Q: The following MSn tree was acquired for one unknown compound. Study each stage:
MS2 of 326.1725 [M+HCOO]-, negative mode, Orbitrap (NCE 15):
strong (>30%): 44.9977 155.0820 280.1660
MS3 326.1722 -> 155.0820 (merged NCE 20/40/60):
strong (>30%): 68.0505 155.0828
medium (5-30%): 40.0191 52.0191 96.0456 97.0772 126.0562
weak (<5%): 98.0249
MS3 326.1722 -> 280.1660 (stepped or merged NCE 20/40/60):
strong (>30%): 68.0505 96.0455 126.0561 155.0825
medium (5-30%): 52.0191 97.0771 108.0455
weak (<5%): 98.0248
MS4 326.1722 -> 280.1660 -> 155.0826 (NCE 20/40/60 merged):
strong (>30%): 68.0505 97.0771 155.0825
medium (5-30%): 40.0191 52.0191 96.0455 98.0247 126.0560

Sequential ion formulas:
C15H24N3O5- -(C8H13NO3)-> C7H11N2O2-
C15H24N3O5- -(CH2O2)-> C14H22N3O3- -(C7H11NO)-> C7H11N2O2-
Formula: C14H23N3O3
Smiles: O=C1COC2(CCN(C(=O)NC3CCCCC3)CC2)N1
